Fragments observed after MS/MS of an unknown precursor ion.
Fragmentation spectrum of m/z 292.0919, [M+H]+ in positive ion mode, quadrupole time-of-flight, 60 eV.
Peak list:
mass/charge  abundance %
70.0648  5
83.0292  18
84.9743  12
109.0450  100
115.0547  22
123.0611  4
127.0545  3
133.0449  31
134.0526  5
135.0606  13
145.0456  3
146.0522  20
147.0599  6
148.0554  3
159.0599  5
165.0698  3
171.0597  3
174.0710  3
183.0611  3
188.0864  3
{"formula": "C14H14FN3OS", "smiles": "O=C(c1csnn1)N1CCCC1Cc1cccc(F)c1", "name": "4-{2-[(3-fluorophenyl)methyl]pyrrolidine-1-carbonyl}-1,2,3-thiadiazole"}
